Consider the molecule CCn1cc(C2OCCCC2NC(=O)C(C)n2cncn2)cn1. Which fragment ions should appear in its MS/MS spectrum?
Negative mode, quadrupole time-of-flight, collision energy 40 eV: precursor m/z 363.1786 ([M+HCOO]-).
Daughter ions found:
# tall [>30%]
68.0256 [C2H2N3-], 96.0563 [C4H6N3-], 192.0782 [C9H10N3O2-], 220.1099 [C11H14N3O2-], 317.1716 [C15H21N6O2-]
# medium [5-30%]
68.0360 [C3H4N2-], 121.0769 [C7H9N2-], 131.0622 [C8H7N2-], 139.0641 [C5H7N4O-], 174.0700, 263.1532, 290.1610 [C14H20N5O2-]
